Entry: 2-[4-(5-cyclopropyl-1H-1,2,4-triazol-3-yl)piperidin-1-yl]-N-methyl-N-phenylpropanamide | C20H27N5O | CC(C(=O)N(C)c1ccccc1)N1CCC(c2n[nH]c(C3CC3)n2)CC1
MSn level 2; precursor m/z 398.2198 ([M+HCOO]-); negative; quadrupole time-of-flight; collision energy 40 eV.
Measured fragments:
106.0668 / 5
191.1302 / 2
217.1459 / 100
218.1577 / 2
352.2033 / 4
352.2143 / 21
